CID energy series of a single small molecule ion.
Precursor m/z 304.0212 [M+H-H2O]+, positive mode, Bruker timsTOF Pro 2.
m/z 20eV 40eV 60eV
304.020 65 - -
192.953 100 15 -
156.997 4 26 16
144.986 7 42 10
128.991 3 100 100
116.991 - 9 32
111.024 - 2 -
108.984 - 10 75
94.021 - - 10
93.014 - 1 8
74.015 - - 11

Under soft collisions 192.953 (C6H3ClFO2S+) leads; under hard collisions 128.991 (C6H3ClF+) leads.
{"formula": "C12H13ClFNO4S", "smiles": "Clc1cc(F)ccc1S(=O)(=O)NC1CCC(C(=O)O)C1"}
